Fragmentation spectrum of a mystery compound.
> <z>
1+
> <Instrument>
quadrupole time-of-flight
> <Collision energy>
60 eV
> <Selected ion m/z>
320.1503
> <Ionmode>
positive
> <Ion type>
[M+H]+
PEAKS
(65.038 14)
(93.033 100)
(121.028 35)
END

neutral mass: 319.1420
formula: C17H21NO5
rdbe: 8
groups: carboxylic acid, amide, benzene ring, morpholine, prenyl
smiles: CC(C)=CCOc1cccc(C(=O)N2CCOCC2C(=O)O)c1
